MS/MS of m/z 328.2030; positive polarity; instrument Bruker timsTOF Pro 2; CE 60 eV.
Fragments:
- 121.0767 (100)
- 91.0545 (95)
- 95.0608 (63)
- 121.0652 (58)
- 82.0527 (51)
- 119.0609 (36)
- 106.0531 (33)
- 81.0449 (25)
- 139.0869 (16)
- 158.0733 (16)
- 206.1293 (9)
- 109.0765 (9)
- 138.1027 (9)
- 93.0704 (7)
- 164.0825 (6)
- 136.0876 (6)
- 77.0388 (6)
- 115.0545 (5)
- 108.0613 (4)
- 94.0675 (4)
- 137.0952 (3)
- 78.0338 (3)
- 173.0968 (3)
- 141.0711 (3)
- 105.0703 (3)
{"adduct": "[M+H]+", "formula": "C19H25N3O2", "groups": "amide, methoxy, benzene ring, imidazole", "smiles": "COc1ccccc1CC(C)CC(=O)NC1CCc2nccn2C1"}
